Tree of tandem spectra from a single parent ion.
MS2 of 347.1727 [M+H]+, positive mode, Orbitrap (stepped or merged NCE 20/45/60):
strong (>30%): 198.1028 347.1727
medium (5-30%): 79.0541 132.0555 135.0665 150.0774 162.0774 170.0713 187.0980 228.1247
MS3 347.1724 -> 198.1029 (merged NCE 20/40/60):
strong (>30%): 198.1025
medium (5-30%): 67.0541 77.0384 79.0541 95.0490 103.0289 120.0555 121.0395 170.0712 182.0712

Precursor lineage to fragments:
C18H19N8+ -(C6H7N5)-> C12H12N3+
formula: C18H18N8
name: 6-(1-{3-methyl-[1,2,4]triazolo[4,3-a]pyrazin-8-yl}-octahydropyrrolo[2,3-c]pyrrol-5-yl)pyridine-3-carbonitrile
smiles: Cc1nnc2c(N3CCC4CN(c5ccc(C#N)cn5)CC43)nccn12
